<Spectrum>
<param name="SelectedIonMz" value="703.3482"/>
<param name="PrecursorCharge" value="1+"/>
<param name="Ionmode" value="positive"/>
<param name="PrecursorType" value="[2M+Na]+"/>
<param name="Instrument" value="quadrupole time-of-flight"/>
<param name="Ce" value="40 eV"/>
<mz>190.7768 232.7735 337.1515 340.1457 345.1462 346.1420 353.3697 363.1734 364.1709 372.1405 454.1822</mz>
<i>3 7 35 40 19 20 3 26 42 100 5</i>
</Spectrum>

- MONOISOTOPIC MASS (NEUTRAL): 340.1787
- Suggest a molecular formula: C20H24N2O3
- Calc. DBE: 10
- Molecule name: methyl 1-[1-(2-phenylethyl)-1H-pyrrole-2-carbonyl]piperidine-4-carboxylate
- Structure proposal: COC(=O)C1CCN(C(=O)c2cccn2CCc2ccccc2)CC1
